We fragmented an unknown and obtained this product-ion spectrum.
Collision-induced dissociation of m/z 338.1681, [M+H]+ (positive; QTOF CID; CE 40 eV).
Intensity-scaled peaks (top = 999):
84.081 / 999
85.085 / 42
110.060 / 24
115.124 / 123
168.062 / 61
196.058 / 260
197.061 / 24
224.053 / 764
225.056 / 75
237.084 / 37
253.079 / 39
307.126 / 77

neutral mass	337.1602
precursor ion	C17H22F2N3O2+
fragments	307.126 C16H17F2N2O2+; 224.053 C11H8F2NO2+; 196.058 C10H8F2NO+; 115.124 C6H15N2+; 84.081 C5H10N+
neutral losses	CH5N (methylamine) to 307.126
diagnostic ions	84.081 = tetrahydropyridinium (piperidine type)
formula	C17H21F2N3O2
rdbe	8
groups	amide; lactam; secondary amine; benzene ring; piperidine; aryl fluoride
smiles	CNC1CCCN(C(=O)C2CCN(c3cc(F)cc(F)c3)C2=O)C1
